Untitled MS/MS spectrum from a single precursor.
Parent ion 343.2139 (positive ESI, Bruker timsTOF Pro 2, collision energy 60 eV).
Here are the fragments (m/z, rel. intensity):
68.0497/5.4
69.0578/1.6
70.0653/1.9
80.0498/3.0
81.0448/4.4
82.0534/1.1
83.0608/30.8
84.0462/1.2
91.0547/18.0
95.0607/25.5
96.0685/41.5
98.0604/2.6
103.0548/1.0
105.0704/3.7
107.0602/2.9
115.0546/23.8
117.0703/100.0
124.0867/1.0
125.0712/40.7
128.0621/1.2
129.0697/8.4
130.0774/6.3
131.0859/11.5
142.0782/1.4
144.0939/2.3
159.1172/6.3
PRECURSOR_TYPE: [M+H]+. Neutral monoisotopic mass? 342.2056. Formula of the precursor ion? C19H27N4O2+. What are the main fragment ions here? 125.0712 C6H9N2O+; 117.0703 C9H9+; 96.0685 C5H8N2+. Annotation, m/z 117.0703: C9H9+. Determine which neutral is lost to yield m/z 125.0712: C13H18N2O. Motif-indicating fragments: 91.0547 = benzyl/tropylium. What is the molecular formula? C19H26N4O2. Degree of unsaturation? 9. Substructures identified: alcohol; urea; benzene ring; pyrazole. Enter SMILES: C1CC(C)(C)c2ccccc2C1NC(=O)NC(CO)c1cnn(C)c1.
